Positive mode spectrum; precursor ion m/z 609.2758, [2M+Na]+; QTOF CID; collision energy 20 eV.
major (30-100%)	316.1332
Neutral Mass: 293.1427
Formula: C16H20FNO3
